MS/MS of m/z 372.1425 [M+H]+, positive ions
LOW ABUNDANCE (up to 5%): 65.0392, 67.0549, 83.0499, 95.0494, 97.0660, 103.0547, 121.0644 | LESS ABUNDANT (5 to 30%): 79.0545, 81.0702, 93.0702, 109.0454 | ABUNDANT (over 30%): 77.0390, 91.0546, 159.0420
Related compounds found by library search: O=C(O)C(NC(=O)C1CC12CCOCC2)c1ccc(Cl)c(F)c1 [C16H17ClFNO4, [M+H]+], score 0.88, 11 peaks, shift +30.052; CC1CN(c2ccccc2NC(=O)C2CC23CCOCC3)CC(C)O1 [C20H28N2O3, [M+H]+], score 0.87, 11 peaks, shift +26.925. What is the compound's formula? C18H20F3NO4. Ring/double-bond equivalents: 8. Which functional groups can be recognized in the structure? carboxylic acid, amide, benzene ring, trifluoromethyl. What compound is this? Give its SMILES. O=C(O)CN(Cc1ccc(C(F)(F)F)cc1)C(=O)C1CC12CCOCC2. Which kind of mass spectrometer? Bruker timsTOF Pro 2. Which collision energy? 60 eV. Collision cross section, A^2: 184.2.
